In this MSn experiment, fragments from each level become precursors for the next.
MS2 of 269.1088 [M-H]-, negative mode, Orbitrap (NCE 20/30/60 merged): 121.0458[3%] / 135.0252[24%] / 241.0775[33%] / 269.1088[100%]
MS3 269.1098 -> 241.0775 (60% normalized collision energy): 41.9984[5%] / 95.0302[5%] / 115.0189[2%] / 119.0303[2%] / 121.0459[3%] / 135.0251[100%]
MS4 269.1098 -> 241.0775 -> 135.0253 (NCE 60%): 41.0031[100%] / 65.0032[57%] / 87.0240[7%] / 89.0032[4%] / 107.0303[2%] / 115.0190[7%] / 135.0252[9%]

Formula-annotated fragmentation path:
C16H14FN2O- -(C2H4)-> C14H10FN2O- -(C6H6N2)-> C8H4FO-
1. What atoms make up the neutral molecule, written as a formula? C16H15FN2O
2. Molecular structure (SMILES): O=C(Nc1ccncc1)C1(c2ccc(F)cc2)CCC1
